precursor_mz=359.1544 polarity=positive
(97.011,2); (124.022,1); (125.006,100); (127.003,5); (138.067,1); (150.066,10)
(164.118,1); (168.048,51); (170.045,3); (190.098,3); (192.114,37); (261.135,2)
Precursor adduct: [M+H]+. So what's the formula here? C18H22N4O2S. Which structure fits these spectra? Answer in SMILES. Cc1ccc(C(=O)N2CCOC(c3ccnc(N4CCCC4)n3)C2)s1. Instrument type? Bruker timsTOF Pro 2. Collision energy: 40 eV. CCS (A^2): 186.5.
